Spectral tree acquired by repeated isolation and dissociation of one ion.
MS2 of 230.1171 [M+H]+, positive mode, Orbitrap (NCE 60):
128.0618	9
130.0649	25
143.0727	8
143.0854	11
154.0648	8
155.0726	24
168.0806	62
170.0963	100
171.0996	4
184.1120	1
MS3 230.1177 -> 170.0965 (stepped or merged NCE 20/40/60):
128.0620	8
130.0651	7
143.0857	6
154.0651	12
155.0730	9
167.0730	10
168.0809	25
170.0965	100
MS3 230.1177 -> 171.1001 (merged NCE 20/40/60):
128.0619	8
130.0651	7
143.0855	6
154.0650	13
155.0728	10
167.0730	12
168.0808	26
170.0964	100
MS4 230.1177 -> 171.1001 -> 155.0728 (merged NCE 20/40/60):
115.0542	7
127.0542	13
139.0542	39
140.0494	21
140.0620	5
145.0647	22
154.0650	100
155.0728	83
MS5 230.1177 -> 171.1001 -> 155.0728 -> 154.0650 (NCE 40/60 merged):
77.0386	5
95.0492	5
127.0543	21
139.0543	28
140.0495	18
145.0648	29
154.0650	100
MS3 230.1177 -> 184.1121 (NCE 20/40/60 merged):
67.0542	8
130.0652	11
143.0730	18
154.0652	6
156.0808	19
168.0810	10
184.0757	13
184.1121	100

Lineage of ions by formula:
C14H16NO2+ -(C2H4O2)-> C12H12N+
C14H16NO2+ -(CH2O2)-> C13H14N+
1. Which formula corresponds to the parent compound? C14H15NO2
2. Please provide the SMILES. c12ccccc1c1c([nH]2)C(CC(=O)O)CCC1
